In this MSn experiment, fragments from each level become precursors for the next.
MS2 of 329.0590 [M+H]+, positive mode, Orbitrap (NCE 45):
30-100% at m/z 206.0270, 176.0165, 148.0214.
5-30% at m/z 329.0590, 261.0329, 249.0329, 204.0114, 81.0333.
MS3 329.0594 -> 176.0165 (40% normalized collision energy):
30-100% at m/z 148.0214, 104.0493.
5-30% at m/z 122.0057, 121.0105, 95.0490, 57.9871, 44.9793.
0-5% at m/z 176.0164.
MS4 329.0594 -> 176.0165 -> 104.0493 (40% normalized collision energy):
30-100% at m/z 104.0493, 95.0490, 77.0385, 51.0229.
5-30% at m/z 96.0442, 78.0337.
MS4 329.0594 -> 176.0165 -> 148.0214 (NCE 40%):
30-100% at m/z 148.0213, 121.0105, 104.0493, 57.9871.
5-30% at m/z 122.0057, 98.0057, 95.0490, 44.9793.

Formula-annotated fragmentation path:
C16H13N2O4S+ -(C7H7NO3)-> C9H6NOS+ -(CO)-> C8H6NS+
Q: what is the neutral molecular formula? C16H12N2O4S
Enter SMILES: O=C(NCc1ccoc1)c1cnc(-c2ccc3c(c2)OCO3)s1
